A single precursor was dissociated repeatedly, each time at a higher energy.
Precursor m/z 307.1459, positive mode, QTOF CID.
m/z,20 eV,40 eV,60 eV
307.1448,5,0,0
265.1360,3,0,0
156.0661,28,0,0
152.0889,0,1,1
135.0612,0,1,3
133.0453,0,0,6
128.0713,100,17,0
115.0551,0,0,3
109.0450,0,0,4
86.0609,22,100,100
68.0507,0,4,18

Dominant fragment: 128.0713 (C6H10NO2+) at low energy, 86.0609 (C4H8NO+) at high energy.
Precursor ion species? [M+H]+. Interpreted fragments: 156.0661 C7H10NO3+, 128.0713 C6H10NO2+, 86.0609 C4H8NO+, 68.0507 C4H6N+. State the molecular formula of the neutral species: C16H19FN2O3. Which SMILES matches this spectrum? CC(=O)N1CC(O)CC1C(=O)NC1(c2ccccc2F)CC1. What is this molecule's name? (2R,4R)-1-acetyl-N-[1-(2-fluorophenyl)cyclopropyl]-4-hydroxypyrrolidine-2-carboxamide.
